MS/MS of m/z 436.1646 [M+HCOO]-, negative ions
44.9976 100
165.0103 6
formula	C20H26ClN3O3
precursor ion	C21H27ClN3O5-
fragments	44.9976 CHO2-
groups	alcohol; carbamate; pyridine; piperidine; aryl chloride
smiles	CC(C)(C)OC(=O)N1CCC(C(C)(O)c2ccc3cnc(Cl)cc3n2)CC1
instrument	Orbitrap ID-X
collision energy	NCE 60
